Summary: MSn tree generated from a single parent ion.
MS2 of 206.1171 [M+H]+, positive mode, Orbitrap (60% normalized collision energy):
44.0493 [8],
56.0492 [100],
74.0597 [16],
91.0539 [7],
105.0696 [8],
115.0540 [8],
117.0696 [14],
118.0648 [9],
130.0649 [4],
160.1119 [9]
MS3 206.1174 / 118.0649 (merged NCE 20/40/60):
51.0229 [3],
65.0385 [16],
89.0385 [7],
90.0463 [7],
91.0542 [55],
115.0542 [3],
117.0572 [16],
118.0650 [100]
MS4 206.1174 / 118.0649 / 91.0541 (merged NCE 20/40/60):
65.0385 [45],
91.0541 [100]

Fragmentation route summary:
C12H16NO2+, minus C4H8O2 gives C8H8N+, minus CHN gives C7H7+
What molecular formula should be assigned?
C12H15NO2
Structure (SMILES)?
C(=O)(O)C(C)N1CCc2ccccc2C1
